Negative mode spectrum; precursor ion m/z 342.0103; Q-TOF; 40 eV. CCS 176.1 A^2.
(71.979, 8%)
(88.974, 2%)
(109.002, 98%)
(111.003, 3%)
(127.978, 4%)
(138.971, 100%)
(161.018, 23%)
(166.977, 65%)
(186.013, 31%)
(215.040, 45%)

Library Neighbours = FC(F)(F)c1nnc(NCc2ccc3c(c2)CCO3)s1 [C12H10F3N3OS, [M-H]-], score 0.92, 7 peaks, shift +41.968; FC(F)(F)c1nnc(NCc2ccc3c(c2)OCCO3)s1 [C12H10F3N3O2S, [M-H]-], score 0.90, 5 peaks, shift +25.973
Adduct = [M-H]-
Formula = C12H8F3N5S2
Fragments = 161.018 C8H5N2S-
Smiles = FC(F)(F)c1nnc(NCc2csc(-c3ccccn3)n2)s1
